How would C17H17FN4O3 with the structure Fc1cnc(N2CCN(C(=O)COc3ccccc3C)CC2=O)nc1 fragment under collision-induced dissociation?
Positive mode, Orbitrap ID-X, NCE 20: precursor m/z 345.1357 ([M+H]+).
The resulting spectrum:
strong (>30%): 192.102 345.136
medium (5-30%): 121.065 140.062 169.089 181.089 195.068 204.102 209.084 237.078 238.086 317.141
weak (<5%): 197.083
